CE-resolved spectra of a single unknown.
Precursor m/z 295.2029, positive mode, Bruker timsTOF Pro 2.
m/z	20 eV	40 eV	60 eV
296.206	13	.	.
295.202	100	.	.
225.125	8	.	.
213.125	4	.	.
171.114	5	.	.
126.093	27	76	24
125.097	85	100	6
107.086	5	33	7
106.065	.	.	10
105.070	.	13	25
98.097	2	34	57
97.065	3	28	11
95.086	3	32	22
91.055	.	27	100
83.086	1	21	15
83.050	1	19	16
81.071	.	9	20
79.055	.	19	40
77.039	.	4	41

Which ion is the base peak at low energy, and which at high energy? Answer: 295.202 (C16H27N2O3+) and 91.055 (C7H7+), respectively.
{"adduct": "[M+H]+", "fragments": "126.093 C7H12NO+, 125.097 C8H13O+, 107.086 C8H11+, 105.070 C8H9+, 98.097 C6H12N+, 97.065 C6H9O+, 95.086 C7H11+, 91.055 C7H7+", "formula": "C16H26N2O3", "smiles": "CCC1CCCN1C(=O)C(=O)NC1C2CCOC2C1(C)C", "name": "N-{7,7-dimethyl-2-oxabicyclo[3.2.0]heptan-6-yl}-2-(2-ethylpyrrolidin-1-yl)-2-oxoacetamide"}
